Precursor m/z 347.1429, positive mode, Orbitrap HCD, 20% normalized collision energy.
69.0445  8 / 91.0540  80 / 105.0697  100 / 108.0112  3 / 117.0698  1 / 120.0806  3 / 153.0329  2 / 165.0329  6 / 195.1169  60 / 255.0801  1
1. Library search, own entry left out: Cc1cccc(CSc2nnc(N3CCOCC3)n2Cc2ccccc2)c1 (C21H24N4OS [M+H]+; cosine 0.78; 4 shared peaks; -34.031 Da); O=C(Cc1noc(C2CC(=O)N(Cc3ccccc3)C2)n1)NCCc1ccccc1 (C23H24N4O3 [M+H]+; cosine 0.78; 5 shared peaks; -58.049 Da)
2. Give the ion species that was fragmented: [M+H]+
3. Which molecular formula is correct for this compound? C18H22N2O3S
4. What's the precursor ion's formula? C18H23N2O3S+
5. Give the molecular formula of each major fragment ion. 165.0329 C4H9N2O3S+; 120.0806 C8H10N+; 105.0697 C8H9+; 91.0540 C7H7+
6. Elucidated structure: c1cccc(CN(CC(=O)NCc2ccc(C)cc2)S(C)(=O)=O)c1
7. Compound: 2-[benzyl(methylsulfonyl)amino]-N-(4-methylbenzyl)acetamide
